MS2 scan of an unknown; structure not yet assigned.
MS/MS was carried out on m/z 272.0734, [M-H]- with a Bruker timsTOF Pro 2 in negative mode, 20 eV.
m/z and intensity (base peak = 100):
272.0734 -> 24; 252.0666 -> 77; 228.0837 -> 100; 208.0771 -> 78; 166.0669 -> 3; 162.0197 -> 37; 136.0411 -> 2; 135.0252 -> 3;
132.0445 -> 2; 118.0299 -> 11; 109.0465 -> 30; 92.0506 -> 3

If [M-H]- is correct, the neutral compound is 272.0734 + 1.0073 = 273.0807 Da.
formula_candidates=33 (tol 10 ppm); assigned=C15H12FNO3; error=+2.0 ppm; rdbe=10
Explaining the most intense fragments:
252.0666 C15H10NO3-, loss of hydrogen fluoride (FH)
228.0837 C14H11FNO-, loss of carbon dioxide (CO2)
208.0771 C14H10NO-, loss of CHFO2
162.0197 C8H4NO3-, loss of C7H7F
118.0299 C7H4NO-, loss of C8H7FO2
109.0465 C7H6F-, loss of C8H5NO3
Structural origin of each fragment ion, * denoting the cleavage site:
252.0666 *c1ccccc1CC(=O)Nc1ccc(C(=O)O)cc1
228.0837 *c1ccc(NC(=O)Cc2ccccc2F)cc1
208.0771 *c1ccc(NC(=O)Cc2ccccc2*)cc1
162.0197 *C(=O)Nc1ccc(C(=O)O)cc1
Name: 4-[2-(2-fluorophenyl)acetamido]benzoic acid; Formula: C15H12FNO3; SMILES: O=C(Cc1ccccc1F)Nc1ccc(C(=O)O)cc1
